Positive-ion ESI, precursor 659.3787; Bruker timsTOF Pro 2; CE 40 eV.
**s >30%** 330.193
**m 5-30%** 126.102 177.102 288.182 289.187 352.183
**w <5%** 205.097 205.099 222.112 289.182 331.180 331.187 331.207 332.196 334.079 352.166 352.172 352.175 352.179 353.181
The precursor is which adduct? [2M+H]+. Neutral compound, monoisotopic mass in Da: 329.1852. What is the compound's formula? C17H23N5O2. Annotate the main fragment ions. 330.193 C17H24N5O2+; 177.102 C10H13N2O+; 126.102 C6H12N3+. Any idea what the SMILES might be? C(=O)(CNc1cc(NC(C)=O)ccc1C)Nc1c(C)nn(C)c1C.
